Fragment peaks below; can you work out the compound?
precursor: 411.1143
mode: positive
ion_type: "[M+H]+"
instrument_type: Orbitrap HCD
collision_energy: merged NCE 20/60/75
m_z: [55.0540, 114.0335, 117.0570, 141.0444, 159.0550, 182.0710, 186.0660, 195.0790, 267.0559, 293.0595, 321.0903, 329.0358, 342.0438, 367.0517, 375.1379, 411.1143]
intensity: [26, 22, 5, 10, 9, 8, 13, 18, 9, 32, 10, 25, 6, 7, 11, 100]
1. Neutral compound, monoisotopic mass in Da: 410.1065
2. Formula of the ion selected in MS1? C22H21Cl2N4+
3. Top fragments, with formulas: 375.1379 C22H20ClN4+, 329.0358 C16H11Cl2N4+, 293.0595 C16H10ClN4+, 195.0790 C12H9N3+, 55.0540 C4H7+
4. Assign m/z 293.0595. C16H10ClN4+
5. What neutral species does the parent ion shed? ClH (hydrogen chloride) to 375.1379
6. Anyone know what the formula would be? C22H20Cl2N4
7. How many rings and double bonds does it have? 14
8. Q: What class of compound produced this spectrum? Quinolines and derivatives / Imidazoquinolines
9. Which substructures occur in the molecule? aniline nitrogen; benzene ring; pyridine; imidazole; aryl chloride
10. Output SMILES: c1cc(Cl)c(Cl)cc1Nc1nc2ccccc2c2nc(C3CCCCC3)[nH]c12
